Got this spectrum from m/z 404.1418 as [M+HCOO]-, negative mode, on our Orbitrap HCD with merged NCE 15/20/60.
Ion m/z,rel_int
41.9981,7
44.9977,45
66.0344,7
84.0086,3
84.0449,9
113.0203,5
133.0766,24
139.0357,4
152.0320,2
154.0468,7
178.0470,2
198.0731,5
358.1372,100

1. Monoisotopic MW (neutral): 359.1445
2. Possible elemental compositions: C19H19F2N3O2 (-2.6 ppm), C13H24ClF2N3O4 (+3.5 ppm), C21H23ClFNO (-4.5 ppm); 38 CHNOPSFCl formulas within 5 ppm
3. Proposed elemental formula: C19H19F2N3O2
4. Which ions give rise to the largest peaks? 358.1372 C19H18F2N3O2-, 198.0731 C10H10F2NO-, 154.0468 C8H6F2N-, 133.0766 C8H9N2-, 113.0203 C6H3F2-, 84.0449 C4H6NO-, 66.0344 C4H4N-, 41.9981 CNO-
5. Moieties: alcohol; urea; benzene ring; pyridine; pyrrolidine; aryl fluoride
6. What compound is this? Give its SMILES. C1(c2ccc(F)c(F)c2)CC(O)CN1C(=O)Nc1ccc2c(n1)CCC2
